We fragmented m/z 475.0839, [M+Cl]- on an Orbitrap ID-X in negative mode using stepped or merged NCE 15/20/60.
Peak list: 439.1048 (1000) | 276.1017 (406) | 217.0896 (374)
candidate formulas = C20H24O9S (+0.9 ppm), C23H21ClN2O5 (+1.4 ppm), C26H20ClF3O (-2.2 ppm), C23H22FN2O2PS (+4.9 ppm); 150 CHNOPSFCl formulas within 5 ppm
formula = C23H21ClN2O5
fragments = 439.1048 C23H20ClN2O5-; 217.0896 C16H11N-
name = RSL3
smiles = COC(=O)c1ccc(C2c3[nH]c4ccccc4c3CC(C(=O)OC)N2C(=O)CCl)cc1
